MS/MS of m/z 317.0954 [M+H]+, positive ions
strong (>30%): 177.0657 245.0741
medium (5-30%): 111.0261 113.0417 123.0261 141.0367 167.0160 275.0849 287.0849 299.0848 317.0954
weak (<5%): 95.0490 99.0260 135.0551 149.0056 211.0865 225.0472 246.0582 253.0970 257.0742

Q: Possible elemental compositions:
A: C16H16N2O3S (-0.1 ppm), C11H19F2O6P (-1.9 ppm), C19H12F4 (+1.9 ppm), C18H17ClO3 (+4.8 ppm); 33 CHNOPSFCl formulas within 5 ppm
Q: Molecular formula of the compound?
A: C16H16N2O3S
Q: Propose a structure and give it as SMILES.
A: CC(=O)Nc1cccc(NC(=O)c2cc3c(s2)CCOC3)c1
Q: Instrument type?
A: Orbitrap ID-X
Q: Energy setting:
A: NCE 20
